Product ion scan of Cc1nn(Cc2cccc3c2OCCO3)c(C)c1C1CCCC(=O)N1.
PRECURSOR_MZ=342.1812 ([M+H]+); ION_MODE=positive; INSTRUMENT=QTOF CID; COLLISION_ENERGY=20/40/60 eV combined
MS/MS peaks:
+++ over 30%: [149.0603 [C9H9O2+]]
++ 5 to 30%: [77.0385 [C6H5+]	105.0338 [C7H5O+]	342.1814 [C19H24N3O3+]]
+ up to 5%: [91.0543 [C7H7+]	93.0700 [C7H9+]	103.0544 [C8H7+]	121.0652 [C8H9O+]]
CCS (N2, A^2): 184.9
